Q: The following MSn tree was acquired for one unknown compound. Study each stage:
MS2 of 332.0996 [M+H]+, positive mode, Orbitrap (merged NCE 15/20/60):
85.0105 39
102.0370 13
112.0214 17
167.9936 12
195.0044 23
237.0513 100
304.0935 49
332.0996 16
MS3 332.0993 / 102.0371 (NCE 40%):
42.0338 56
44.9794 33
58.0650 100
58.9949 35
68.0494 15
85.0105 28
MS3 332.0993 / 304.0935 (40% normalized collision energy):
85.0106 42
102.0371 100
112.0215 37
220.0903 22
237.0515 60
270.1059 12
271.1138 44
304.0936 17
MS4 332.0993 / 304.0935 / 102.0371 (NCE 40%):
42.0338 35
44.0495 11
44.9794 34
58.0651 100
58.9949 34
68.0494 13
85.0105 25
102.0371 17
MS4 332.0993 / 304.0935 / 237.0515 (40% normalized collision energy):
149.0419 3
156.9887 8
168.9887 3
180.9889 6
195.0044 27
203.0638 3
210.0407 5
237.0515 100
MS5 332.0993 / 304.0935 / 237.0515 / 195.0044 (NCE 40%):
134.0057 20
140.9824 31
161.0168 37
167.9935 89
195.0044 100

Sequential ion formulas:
C15H18N5S2+, minus N2 gives C15H18N3S2+
So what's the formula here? C15H17N5S2. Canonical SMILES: Cc1nnsc1CNc1ncnc2sc3c(c12)CCC(C)C3.
